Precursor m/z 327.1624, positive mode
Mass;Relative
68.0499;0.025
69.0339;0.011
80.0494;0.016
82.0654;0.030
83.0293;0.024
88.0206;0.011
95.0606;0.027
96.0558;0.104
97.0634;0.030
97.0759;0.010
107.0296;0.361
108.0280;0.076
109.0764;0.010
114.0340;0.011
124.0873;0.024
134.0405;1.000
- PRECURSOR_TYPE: [M+H]+
- Formulas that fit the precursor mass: C20H23ClN2 (+0.5 ppm), C18H19FN4O (+2.6 ppm), C14H27FO5S (-3.7 ppm); 40 CHNOPSFCl formulas within 10 ppm
- Composition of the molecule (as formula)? C18H19FN4O
- Formula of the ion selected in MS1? C18H20FN4O+
- Annotate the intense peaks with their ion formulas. 134.0405 C8H5FN+; 107.0296 C7H4F+
- Substructure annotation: tertiary amine; nitrile; benzene ring; piperidine; aryl fluoride
- Output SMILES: N#Cc1cc(F)ccc1CN1CCCC(c2noc(C3CC3)n2)C1
- Instrument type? Bruker timsTOF Pro 2
- CE: 60 eV
- CCS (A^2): 180.4
